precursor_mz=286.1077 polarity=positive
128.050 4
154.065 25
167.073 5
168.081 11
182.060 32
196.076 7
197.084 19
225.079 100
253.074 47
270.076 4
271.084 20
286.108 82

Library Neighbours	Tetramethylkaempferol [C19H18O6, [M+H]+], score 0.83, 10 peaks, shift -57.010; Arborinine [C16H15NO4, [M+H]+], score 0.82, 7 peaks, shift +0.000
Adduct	[M+H]+
Neutral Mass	285.1001
Formula	C16H15NO4
Precursor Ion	C16H16NO4+
Neutral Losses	CH3 (a methyl radical) to 271.084
Smiles	COc1cc2c(c(OC)c1O)c(=O)c1ccccc1n2C
Instrument	Orbitrap ID-X, MSn scans merged into one pseudo-MS2
Collision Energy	stepped or merged NCE 20/40/45/60
